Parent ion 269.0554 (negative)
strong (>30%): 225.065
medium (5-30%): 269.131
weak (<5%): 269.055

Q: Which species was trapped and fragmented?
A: [M-H]-
Q: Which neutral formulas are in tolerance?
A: C11H14ClF3O2 (-2.8 ppm), C12H9F3N2O2 (+3.9 ppm), C10H6N8O2 (+4.8 ppm); 16 CHNOPSFCl formulas within 5 ppm
Q: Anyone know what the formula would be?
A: C12H9F3N2O2
Q: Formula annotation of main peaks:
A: 225.065 C11H8F3N2-
Q: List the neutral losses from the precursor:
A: CO2 (carbon dioxide) to 225.065
Q: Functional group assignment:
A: carboxylic acid; benzene ring; pyrazole; trifluoromethyl
Q: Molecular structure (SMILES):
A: c1cc(C)cc(-n2ncc(C(=O)O)c2C(F)(F)F)c1
Q: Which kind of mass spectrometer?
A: Orbitrap ID-X
Q: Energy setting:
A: NCE 20
